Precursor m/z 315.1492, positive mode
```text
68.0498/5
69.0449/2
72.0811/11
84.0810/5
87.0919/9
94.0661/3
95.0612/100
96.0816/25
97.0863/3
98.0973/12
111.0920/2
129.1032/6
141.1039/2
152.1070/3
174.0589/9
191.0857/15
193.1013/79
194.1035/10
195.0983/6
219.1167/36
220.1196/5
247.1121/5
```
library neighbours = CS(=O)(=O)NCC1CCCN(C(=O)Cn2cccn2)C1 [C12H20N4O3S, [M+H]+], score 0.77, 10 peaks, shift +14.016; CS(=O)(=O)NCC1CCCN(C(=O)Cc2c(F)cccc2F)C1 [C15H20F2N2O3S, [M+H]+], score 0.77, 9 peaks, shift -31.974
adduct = [M+H]+
neutral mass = 314.1413
formula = C13H22N4O3S
fragments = 219.1167 C9H19N2O2S+, 193.1013 C7H17N2O2S+, 191.0857 C7H15N2O2S+, 174.0589 C7H12NO2S+, 98.0973 C6H12N+, 96.0816 C6H10N+, 95.0612 C5H7N2+, 72.0811 C4H10N+
diagnostic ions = 84.0810 = tetrahydropyridinium (piperidine type)
smiles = CC(C(=O)N1CCCC(CNS(C)(=O)=O)C1)n1cccn1
instrument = Bruker timsTOF Pro 2
collision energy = 40 eV
ccs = 165.2
